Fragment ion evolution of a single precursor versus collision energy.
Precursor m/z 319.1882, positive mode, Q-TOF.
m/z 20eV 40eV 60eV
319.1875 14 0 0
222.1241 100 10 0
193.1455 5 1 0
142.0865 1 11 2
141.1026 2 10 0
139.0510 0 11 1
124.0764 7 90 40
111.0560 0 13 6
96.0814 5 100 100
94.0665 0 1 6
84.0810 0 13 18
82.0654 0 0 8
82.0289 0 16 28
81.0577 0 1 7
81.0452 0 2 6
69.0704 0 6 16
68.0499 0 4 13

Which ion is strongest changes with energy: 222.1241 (C11H16N3O2+) at the low end, 96.0814 (C6H10N+) at the high end.
{"adduct": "[M+H]+", "formula": "C15H22N6O2", "smiles": "C(=O)(CN1CCCC1Cn1nc(C)nc1C)Nc1cc(C)no1"}
